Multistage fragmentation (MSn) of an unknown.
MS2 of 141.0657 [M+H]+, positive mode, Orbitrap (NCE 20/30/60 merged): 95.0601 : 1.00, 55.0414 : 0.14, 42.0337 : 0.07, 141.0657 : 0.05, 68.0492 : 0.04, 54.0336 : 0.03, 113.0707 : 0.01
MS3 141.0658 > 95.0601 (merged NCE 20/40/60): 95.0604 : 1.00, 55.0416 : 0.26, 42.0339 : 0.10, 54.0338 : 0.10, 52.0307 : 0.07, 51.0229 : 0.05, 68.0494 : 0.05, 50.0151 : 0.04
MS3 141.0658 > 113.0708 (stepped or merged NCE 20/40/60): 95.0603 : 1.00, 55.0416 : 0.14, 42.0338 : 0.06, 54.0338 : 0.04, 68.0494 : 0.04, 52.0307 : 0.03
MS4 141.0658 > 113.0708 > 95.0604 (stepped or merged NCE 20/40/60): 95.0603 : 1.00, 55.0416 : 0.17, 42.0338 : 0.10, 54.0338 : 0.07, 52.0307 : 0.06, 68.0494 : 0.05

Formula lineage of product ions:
C6H9N2O2+ -(CH2O2)-> C5H7N2+
C6H9N2O2+ -(CO)-> C5H9N2O+ -(H2O)-> C5H7N2+
{"formula": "C6H8N2O2", "smiles": "Cn1ccc(CC(=O)O)n1"}
